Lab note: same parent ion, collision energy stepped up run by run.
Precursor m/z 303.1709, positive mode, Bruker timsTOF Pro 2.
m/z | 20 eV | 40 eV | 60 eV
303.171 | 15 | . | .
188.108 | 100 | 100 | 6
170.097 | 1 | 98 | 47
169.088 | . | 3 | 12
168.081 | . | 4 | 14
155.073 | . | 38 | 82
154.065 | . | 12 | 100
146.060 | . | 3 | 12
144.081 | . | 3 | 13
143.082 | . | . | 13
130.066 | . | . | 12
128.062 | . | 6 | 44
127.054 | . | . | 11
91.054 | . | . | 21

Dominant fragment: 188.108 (C12H14NO+) at low energy, 154.065 (C11H8N+) at high energy.
1. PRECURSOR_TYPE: [M+H]+
2. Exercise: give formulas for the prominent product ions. 188.108 C12H14NO+; 170.097 C12H12N+; 168.081 C12H10N+; 155.073 C11H9N+; 154.065 C11H8N+; 146.060 C9H8NO+; 144.081 C10H10N+; 130.066 C9H8N+
3. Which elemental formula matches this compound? C17H22N2O3
4. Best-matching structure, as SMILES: O=C(O)C1CCN(C(=O)c2cc(C)ccc2N2CCCC2)C1
